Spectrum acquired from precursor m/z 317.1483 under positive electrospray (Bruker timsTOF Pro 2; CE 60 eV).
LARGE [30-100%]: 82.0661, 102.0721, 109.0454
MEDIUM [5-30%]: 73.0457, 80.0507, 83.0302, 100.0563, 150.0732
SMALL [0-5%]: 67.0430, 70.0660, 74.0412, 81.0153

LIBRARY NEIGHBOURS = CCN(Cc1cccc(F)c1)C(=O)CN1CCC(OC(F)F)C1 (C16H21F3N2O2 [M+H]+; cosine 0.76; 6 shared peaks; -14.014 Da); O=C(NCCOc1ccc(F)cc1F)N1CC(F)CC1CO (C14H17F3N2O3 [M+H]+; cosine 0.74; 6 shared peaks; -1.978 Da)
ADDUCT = [M+H]+
NEUTRAL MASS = 316.1399
FORMULA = C15H19F3N2O2
PRECURSOR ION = C15H20F3N2O2+
FRAGMENTS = 150.0732 C6H10F2NO+, 109.0454 C4H7F2O+, 102.0721 C5H9FN+, 100.0563 C5H7FN+, 83.0302 C2H5F2O+, 82.0661 C5H8N+, 73.0457 C4H6F+, 67.0430 C4H5N+
SMILES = C1CC(OC(F)F)CN1CC(=O)N(C)Cc1ccc(F)cc1
